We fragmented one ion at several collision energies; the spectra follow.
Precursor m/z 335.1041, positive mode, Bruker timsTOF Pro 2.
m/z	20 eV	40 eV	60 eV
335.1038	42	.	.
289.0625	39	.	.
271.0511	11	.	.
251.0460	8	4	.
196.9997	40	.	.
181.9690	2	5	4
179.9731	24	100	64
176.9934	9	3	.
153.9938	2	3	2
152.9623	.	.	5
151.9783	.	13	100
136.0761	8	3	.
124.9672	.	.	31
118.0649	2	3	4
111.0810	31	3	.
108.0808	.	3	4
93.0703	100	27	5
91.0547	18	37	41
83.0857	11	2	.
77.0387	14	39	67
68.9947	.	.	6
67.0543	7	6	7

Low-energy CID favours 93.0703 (C7H9+), whereas high-energy CID favours 151.9783 (C4HF3NS+).
{"adduct": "[M+H]+", "formula": "C14H17F3N2O2S", "smiles": "CCOC1CC(NC(=O)c2ncsc2C(F)(F)F)C12CCC2"}
